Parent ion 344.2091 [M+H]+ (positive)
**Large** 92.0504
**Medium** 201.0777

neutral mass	343.2008
formula	C18H25N5O2
rdbe	9
groups	alcohol; urea; pyridine; piperidine; pyrazole
name	4-(1-hydroxypropan-2-yl)-N-{1-[(pyridin-2-yl)methyl]-1H-pyrazol-4-yl}piperidine-1-carboxamide
smiles	CC(CO)C1CCN(C(=O)Nc2cnn(Cc3ccccn3)c2)CC1
instrument	Bruker timsTOF Pro 2
collision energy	60 eV
ccs	190.6
